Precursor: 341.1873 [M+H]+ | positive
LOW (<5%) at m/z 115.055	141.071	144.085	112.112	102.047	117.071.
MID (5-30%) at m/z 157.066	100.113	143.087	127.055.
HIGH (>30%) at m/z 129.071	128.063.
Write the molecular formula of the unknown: C20H24N2O3. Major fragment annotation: 157.066 C11H9O+, 129.071 C10H9+, 128.063 C10H8+. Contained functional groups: amide; imide; benzene ring; piperidine. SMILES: CC1CCN(C(=O)CN2C(=O)CC3(CCc4ccccc43)C2=O)CC1. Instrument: Bruker timsTOF Pro 2. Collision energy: 60 eV. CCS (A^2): 180.4.
